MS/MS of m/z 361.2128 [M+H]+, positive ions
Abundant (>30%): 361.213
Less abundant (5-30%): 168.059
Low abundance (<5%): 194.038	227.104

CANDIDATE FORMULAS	C21H24N6 (-2.0 ppm), C18H33O5P (-2.9 ppm), C14H29N6O3P (+4.6 ppm); 21 CHNOPSFCl formulas within 5 ppm
FORMULA	C21H24N6
SMILES	CC(C)Cc1ccc(C(C)c2nc3nccc(-c4ccnn4C)n3n2)cc1
NAME	2-{1-[4-(2-methylpropyl)phenyl]ethyl}-7-(1-methyl-1H-pyrazol-5-yl)[1,2,4]triazolo[1,5-a]pyrimidine
INSTRUMENT	Orbitrap ID-X
COLLISION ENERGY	20% (normalized)
